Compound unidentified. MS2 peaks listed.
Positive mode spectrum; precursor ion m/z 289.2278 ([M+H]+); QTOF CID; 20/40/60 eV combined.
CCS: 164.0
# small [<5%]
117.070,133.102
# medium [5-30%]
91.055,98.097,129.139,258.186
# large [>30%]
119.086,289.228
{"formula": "C18H28N2O", "smiles": "CNCC1CCCN(C(=O)CCc2ccc(C)cc2C)C1", "name": "3-(2,4-dimethylphenyl)-1-{3-[(methylamino)methyl]piperidin-1-yl}propan-1-one"}
